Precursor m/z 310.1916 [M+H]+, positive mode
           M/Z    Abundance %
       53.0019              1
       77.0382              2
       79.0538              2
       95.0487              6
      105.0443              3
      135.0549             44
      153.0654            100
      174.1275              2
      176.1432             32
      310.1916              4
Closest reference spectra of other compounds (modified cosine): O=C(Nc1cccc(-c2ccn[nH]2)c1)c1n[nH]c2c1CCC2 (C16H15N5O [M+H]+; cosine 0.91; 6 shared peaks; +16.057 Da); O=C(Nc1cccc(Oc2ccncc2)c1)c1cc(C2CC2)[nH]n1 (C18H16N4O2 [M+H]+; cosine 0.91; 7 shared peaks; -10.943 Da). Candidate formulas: C19H23N3O (+0.7 ppm), C16H24FN3O2 (-3.0 ppm), C17H28NO2P (-4.7 ppm); 7 CHNOPSFCl formulas within 5 ppm. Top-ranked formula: C19H23N3O. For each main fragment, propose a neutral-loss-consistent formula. 176.1432 C12H18N+; 135.0549 C7H7N2O+; 95.0487 C6H7O+. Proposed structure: O=C(c1cc(C2CC2)[nH]n1)N1CCC(Cc2ccccc2)CC1. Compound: 4-BENZYL-1-(3-CYCLOPROPYL-1H-PYRAZOLE-5-CARBONYL)PIPERIDINE. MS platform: Orbitrap ID-X. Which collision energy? NCE 45.
